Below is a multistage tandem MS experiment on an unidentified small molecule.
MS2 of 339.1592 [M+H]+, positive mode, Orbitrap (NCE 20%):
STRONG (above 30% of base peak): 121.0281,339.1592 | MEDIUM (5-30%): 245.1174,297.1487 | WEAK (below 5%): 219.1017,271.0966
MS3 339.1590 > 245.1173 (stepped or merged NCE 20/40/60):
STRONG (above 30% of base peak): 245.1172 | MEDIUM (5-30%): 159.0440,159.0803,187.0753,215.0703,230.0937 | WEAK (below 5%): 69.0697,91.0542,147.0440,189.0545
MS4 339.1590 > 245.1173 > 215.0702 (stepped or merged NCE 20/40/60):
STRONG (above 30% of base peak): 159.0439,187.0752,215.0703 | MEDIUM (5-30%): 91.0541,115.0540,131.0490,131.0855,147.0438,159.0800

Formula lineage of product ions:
C21H23O4+ -(C6H6O)-> C15H17O3+ -(C2H6)-> C13H11O3+
What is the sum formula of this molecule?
C21H22O4
How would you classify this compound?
Phenylpropanoids and polyketides > Linear 1,3-diarylpropanoids
Translate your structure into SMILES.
C=C(C)C(C)c1cc(C=CC(=O)c2ccc(O)cc2)c(OC)cc1O
Compound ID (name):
Licochalcone E
Organism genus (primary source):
Glycyrrhiza
